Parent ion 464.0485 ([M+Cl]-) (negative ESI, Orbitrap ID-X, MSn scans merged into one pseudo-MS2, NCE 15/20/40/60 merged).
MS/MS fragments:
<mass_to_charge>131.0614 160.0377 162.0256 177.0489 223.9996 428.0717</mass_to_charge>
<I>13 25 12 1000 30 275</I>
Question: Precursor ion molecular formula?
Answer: C18H18ClF3N3O2S2-
Question: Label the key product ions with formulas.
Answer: 428.0717 C18H17F3N3O2S2-
Question: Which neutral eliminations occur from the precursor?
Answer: ClH (hydrogen chloride) to 428.0717
Question: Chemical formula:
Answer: C18H18F3N3O2S2
Question: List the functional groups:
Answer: sulfonamide, benzene ring, thiophene, pyrazole, trifluoromethyl
Question: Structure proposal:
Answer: c1ccc(C(F)(F)F)cc1S(=O)(=O)NCCn1nc(C)c(-c2ccsc2)c1C
